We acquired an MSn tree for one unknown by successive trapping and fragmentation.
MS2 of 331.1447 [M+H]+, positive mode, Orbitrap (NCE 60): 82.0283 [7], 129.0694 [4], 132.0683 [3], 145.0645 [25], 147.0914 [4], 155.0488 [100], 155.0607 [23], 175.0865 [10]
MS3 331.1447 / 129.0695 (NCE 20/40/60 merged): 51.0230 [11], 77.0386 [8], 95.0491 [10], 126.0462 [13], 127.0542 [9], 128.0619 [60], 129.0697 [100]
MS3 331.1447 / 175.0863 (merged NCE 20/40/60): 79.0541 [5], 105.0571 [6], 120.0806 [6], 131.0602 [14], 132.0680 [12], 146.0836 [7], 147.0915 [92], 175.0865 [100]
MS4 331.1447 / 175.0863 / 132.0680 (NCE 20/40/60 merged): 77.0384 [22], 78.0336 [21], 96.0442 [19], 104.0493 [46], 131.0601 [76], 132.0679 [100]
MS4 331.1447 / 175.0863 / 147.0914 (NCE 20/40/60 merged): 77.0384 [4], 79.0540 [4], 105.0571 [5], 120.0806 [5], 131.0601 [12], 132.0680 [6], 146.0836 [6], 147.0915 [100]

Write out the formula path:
C21H19N2O2+, minus C11H10N2O2 gives C10H9+
C21H19N2O2+, minus C11H8O gives C10H11N2O+, minus C2H3O gives C8H8N2+
C21H19N2O2+, minus C11H8O gives C10H11N2O+, minus CO gives C9H11N2+
FORMULA: C21H18N2O2
SMILES: CN1C(=O)CCc2cc(NC(=O)c3cccc4ccccc34)ccc21
